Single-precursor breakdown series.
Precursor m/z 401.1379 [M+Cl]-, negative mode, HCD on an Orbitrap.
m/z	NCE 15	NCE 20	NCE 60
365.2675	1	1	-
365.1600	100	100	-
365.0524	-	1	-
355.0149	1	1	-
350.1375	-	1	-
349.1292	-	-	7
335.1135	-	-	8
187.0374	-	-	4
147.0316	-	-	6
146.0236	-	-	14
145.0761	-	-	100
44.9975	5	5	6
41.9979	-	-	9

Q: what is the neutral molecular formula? C20H22N4O3
Structure, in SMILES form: COc1ccc(Cc2n[nH]c(Nc3cc(C)cc(C)c3)nc2=O)cc1OC
